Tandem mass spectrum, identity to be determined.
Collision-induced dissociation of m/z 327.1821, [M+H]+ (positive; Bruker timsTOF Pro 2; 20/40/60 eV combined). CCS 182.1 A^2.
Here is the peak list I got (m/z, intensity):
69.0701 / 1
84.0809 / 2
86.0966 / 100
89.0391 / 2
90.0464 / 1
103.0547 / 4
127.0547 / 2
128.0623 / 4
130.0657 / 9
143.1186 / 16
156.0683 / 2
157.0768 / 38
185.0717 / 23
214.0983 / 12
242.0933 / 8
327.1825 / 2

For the [M+H]+ case the neutral comes to 327.1821 - 1.0073 = 326.1748 Da.
Mass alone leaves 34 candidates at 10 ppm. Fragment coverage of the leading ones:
C9H24FN8O2P +1.3 ppm, 93%
C18H22N4O2 +1.7 ppm, 99%
C13H23ClN8 +4.3 ppm, 74%
C11H19FN10O +6.4 ppm, 86%
C16H21F3N4 +9.2 ppm, 73%
Of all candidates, C18H22N4O2 explains the product ions best (+1.7 ppm, RDBE 10).
Fragment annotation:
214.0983 C12H12N3O+, loss of C6H11NO
185.0717 C11H9N2O+, loss of C7H14N2O
157.0768 C10H9N2+, loss of C8H14N2O2
143.1186 C7H15N2O+, loss of C11H8N2O
86.0966 C5H12N+, loss of C13H11N3O2
Substructure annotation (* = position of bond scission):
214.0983 *CNC(=O)Cc1ccc(-n2cccn2)cc1
185.0717 *C(=O)Cc1ccc(-n2cccn2)cc1
157.0768 *Cc1ccc(-n2cccn2)cc1
143.1186 *NCC(=O)N1CCCCC1
Output: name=N-[2-oxo-2-(piperidin-1-yl)ethyl]-2-[4-(1H-pyrazol-1-yl)phenyl]acetamide; formula=C18H22N4O2; smiles=O=C(Cc1ccc(-n2cccn2)cc1)NCC(=O)N1CCCCC1
